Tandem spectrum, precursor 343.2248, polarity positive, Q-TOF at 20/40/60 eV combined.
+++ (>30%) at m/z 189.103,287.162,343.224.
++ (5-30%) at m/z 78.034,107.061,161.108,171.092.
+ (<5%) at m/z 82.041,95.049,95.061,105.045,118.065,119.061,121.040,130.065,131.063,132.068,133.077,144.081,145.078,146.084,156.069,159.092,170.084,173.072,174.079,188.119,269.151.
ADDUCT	[M+H]+
CANDIDATE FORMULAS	C10H28ClFN10 (+1.2 ppm), C18H26N6O (+2.1 ppm), C17H31ClN4O (-3.3 ppm), C13H32FN4O3P (-6.1 ppm), C18H31FN2OS (+10.0 ppm); 26 CHNOPSFCl formulas within 10 ppm
FORMULA	C18H26N6O
FRAGMENTS	287.162 C14H19N6O+; 189.103 C11H13N2O+; 171.092 C11H11N2+; 161.108 C10H13N2+; 146.084 C9H10N2+; 144.081 C10H10N+; 107.061 C6H7N2+; 78.034 C5H4N+
SMILES	CC1CN(c2ccccn2)CC1C(=O)NCc1ncnn1C(C)(C)C
